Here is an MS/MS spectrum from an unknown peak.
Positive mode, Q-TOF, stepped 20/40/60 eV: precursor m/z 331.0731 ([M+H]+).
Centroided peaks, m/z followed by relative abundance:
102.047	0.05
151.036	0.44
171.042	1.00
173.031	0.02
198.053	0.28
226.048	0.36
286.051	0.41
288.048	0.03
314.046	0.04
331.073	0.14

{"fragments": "314.046 C14H11F3NO2S+; 286.051 C13H11F3NOS+; 226.048 C11H7F3NO+; 198.053 C10H7F3N+", "formula": "C14H13F3N2O2S", "rdbe": "8", "groups": "amide, thioether, benzene ring, trifluoromethyl", "smiles": "CC(SCc1coc(-c2ccc(C(F)(F)F)cc2)n1)C(N)=O"}
